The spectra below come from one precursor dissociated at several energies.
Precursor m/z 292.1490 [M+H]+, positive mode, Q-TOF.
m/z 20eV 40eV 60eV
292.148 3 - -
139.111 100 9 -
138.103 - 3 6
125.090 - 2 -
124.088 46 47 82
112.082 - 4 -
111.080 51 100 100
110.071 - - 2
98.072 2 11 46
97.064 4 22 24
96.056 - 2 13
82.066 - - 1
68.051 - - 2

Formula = C15H21N3OS
Smiles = CCCn1c(C)nnc1CS(=O)c1cc(C)ccc1C
Name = 3-[(2,5-dimethylbenzenesulfinyl)methyl]-5-methyl-4-propyl-4H-1,2,4-triazole
